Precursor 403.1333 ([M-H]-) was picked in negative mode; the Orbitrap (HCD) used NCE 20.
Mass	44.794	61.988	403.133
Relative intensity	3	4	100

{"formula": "C20H24N2O5S", "groups": "amide, sulfonamide, benzene ring", "smiles": "CCOc1cccc(C(=O)Nc2ccc(S(=O)(=O)NCC3CCCO3)cc2)c1"}
